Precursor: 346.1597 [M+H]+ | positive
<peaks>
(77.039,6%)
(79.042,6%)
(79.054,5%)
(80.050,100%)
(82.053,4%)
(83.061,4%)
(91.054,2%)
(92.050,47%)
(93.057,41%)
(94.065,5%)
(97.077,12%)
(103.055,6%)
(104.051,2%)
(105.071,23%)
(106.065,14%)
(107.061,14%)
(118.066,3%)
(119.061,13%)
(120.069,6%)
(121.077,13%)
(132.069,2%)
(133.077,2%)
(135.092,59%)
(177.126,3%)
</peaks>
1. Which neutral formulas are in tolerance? C18H23N3O2S (+3.8 ppm), C10H22F3N7OS (-10.0 ppm), C9H22F2N7O3P (+10.0 ppm); 56 CHNOPSFCl formulas within 10 ppm
2. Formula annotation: C18H23N3O2S
3. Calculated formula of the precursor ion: C18H24N3O2S+
4. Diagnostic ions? 77.039 = phenyl
5. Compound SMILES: Cc1ccc(C)c(S(=O)(=O)N2CCN(Cc3ccncc3)CC2)c1
6. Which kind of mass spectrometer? Bruker timsTOF Pro 2
7. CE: 60 eV
8. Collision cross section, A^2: 187.8
